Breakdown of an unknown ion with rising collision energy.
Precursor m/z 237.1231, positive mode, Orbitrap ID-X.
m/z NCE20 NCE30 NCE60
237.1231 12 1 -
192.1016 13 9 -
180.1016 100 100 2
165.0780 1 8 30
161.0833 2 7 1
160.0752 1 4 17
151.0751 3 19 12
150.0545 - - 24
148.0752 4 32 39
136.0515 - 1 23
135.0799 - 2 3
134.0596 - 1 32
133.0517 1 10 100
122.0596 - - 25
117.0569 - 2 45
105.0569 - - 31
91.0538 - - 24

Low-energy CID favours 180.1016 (C10H14NO2+), whereas high-energy CID favours 133.0517 (C8H7NO+).
- Ionized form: [M+H-H2O]+
- Assigned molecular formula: C12H18N2O4
- Compound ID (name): midodrine
- What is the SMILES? COc1ccc(OC)c(C(O)CNC(=O)CN)c1
